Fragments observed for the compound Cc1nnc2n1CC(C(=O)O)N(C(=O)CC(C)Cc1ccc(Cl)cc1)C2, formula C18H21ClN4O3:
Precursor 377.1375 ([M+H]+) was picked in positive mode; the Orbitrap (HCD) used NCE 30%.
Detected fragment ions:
Major (30-100%)	195.0572 [C11H12ClO+] 139.0979 [C6H11N4+]
Moderate (5-30%)	183.0878 [C7H11N4O2+] 177.0468 [C11H10Cl+] 125.0153 [C7H6Cl+] 114.0662 44.0496 [C2H6N+]
Minor (0-5%)	84.0556 [C3H6N3+]
